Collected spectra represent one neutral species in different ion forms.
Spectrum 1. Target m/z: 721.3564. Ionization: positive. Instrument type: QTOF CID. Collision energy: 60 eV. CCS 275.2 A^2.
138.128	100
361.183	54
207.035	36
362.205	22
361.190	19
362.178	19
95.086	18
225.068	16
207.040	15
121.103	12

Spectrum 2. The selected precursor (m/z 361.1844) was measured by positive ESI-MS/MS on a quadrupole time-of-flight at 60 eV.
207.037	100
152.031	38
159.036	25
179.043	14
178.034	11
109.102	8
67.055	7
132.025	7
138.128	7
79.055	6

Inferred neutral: 360.1746 from 721.3564 as [2M+H]+; 360.1771 from 361.1844 as [M+H]+
Question: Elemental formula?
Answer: C19H22F2N4O
Question: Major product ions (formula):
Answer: from the [M+H]+ precursor, 207.037 C10H5F2N2O+; 179.043 C9H5F2N2+; 178.034 C9H4F2N2+; 159.036 C9H4FN2+; 109.102 C8H13+
Question: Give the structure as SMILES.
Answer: O=C(NC1CCC2CNCCC2C1)c1ccn(-c2ccc(F)cc2F)n1
